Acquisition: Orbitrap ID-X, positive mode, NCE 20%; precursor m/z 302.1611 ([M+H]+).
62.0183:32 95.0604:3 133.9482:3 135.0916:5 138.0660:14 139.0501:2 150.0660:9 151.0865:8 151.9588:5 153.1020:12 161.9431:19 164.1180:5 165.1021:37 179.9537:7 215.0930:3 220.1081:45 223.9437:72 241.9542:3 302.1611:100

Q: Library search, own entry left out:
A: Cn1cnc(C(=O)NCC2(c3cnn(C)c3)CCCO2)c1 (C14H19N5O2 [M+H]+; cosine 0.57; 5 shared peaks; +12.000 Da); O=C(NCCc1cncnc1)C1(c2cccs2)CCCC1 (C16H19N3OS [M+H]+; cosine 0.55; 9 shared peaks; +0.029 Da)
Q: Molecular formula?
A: C15H19N5O2
Q: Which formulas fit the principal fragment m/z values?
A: 220.1081 C11H14N3O2+; 165.1021 C9H13N2O+; 138.0660 C6H8N3O+
Q: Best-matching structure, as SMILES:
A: Cc1nnccc1C(=O)NCC1(c2cnn(C)c2)CCCO1
